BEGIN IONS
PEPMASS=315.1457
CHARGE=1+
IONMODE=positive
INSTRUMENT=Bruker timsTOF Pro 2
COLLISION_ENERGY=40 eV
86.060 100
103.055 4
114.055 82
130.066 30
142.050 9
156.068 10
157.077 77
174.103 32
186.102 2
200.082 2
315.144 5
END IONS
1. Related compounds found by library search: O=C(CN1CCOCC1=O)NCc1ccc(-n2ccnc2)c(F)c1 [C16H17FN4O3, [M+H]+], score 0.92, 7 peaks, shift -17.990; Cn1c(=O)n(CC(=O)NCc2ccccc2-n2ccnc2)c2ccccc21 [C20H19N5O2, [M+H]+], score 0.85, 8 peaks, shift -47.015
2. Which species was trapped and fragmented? [M+H]+
3. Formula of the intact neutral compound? C16H18N4O3
4. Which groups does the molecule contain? amide, lactam, benzene ring, morpholine, imidazole
5. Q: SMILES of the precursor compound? O=C(CN1CCOCC1=O)NCc1ccccc1-n1ccnc1
